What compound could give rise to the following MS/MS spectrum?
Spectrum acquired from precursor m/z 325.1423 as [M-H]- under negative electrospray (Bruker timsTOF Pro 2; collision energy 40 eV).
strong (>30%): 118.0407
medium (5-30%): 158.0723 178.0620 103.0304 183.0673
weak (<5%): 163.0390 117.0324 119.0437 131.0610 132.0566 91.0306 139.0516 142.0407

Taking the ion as [M-H]-, the neutral mass is 325.1423 + 1.0073 = 326.1496 Da.
Of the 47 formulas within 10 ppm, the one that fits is C16H18N6O2 (+1.4 ppm, RDBE 11).
Reading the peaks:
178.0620 C8H8N3O2-, loss of C8H9N3
158.0723 C9H8N3-, loss of C7H9N3O2
118.0407 C6H4N3-, loss of C10H13N3O2
103.0304 C6H3N2-, loss of C10H14N4O2
Q: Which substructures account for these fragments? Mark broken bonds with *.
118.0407 *Nc1ccnc(C#N)c1
103.0304 *c1ccnc(C#N)c1
These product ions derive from Cn1c(N2CCC(Nc3ccnc(C#N)c3)C2)cc(=O)n(C)c1=O, molecular formula C16H18N6O2.
